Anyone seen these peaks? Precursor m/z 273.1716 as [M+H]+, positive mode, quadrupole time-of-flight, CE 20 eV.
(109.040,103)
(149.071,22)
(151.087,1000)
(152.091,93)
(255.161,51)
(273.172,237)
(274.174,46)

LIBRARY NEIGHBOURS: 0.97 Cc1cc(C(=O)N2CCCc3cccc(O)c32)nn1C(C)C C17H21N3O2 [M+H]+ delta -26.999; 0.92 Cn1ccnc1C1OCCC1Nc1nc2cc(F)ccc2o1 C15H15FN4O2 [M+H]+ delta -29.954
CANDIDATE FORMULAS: C15H20N4O (+2.2 ppm), C13H25N2O2P (-3.8 ppm), C15H28S2 (+4.0 ppm); 10 CHNOPSFCl formulas within 10 ppm
FORMULA: C15H20N4O
NEUTRAL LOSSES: H2O (water) to 255.161
SMILES: Cc1cccnc1CNC(=O)c1cnn(C(C)C)c1C
